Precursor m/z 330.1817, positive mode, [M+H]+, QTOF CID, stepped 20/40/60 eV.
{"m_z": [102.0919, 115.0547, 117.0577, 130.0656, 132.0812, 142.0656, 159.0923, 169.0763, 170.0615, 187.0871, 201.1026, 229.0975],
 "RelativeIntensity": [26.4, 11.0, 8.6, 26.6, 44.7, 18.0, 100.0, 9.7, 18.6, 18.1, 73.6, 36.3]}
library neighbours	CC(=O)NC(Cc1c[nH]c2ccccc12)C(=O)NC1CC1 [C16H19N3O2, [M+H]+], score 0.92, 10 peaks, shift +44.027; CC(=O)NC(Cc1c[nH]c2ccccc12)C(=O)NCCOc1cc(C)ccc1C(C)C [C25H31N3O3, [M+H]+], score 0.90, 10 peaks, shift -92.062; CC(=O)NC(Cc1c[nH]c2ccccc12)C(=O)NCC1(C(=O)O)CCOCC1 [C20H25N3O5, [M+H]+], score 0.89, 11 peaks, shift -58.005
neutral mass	329.1739
candidate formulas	C10H25ClFN7O2 (+0.6 ppm), C18H23N3O3 (+1.5 ppm), C12H24N7O2P (+4.6 ppm), C13H29F2N3S2 (-8.1 ppm), C15H27N3O3S (-8.8 ppm); 35 CHNOPSFCl formulas within 10 ppm
formula	C18H23N3O3
fragments	229.0975 C13H13N2O2+, 201.1026 C12H13N2O+, 159.0923 C10H11N2+, 132.0812 C9H10N+, 130.0656 C9H8N+
smiles	CC(=O)NC(Cc1c[nH]c2ccccc12)C(=O)NCC1CCOC1
